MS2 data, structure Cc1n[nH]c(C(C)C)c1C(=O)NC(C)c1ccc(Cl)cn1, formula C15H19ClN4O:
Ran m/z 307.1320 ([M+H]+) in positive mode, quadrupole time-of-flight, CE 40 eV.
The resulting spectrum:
83.0613   58 "C4H7N2+"; 109.0402   63 "C5H5N2O+"; 123.0559   102; 123.0922   101 "C7H11N2+"; 133.0765   83 "C8H9N2+"; 136.0633   54; 140.0265   162 "C7H7ClN+"; 151.0869   1000 "C8H11N2O+"
